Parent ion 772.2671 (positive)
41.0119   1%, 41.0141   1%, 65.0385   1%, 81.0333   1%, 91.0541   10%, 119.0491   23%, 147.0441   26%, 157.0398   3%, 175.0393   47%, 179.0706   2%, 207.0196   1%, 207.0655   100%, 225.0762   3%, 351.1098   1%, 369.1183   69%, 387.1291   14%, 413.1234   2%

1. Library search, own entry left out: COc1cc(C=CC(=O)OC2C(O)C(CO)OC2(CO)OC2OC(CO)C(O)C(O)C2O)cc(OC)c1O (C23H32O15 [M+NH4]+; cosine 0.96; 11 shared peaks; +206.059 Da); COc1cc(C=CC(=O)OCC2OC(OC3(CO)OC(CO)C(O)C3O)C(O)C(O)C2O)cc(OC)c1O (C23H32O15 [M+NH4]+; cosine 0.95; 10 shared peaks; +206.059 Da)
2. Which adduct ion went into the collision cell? [M+NH4]+
3. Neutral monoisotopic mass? 754.2320
4. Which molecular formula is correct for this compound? C34H42O19
5. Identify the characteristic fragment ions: 147.0441 = coumaroyl acylium; 91.0541 = benzyl/tropylium
6. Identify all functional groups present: ester, phenol, alcohol, methoxy, glycoside, benzene ring
7. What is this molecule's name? 3',6-Disinapoylsucrose
8. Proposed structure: COc1cc(C=CC(=O)OCC2OC(OC3(CO)OC(CO)C(O)C3OC(=O)C=Cc3cc(OC)c(O)c(OC)c3)C(O)C(O)C2O)cc(OC)c1O
9. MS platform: Orbitrap ID-X
10. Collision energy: NCE 15/20/60 merged
